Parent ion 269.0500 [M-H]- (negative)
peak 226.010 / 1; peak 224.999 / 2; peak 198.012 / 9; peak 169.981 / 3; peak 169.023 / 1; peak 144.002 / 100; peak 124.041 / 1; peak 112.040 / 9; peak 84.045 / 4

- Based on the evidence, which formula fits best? C12H12ClFN2O2
- PRECURSOR_FORMULA: C12H11ClFN2O2-
- Give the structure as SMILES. c1(NC(=O)C2CC(=O)N(C)C2)ccc(Cl)c(F)c1
- Instrument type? Bruker timsTOF Pro 2
- Which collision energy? 40 eV
- Collision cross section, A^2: 171.3
